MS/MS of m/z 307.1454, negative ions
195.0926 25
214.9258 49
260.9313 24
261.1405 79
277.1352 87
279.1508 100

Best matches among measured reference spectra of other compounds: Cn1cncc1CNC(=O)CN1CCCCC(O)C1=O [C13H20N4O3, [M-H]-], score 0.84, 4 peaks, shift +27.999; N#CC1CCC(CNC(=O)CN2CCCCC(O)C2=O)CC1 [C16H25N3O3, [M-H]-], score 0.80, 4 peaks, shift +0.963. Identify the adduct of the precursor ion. [M-H]-. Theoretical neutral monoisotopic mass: 308.1536. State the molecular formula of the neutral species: C16H21FN2O3. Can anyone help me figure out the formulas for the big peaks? 279.1508 C15H20FN2O2-, 277.1352 C15H18FN2O2-, 261.1405 C15H18FN2O-. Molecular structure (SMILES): Cc1ccc(CNC(=O)CN2CCCCC(O)C2=O)cc1F. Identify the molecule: N-[(3-fluoro-4-methylphenyl)methyl]-2-(3-hydroxy-2-oxoazepan-1-yl)acetamide. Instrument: Orbitrap ID-X. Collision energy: NCE 30.
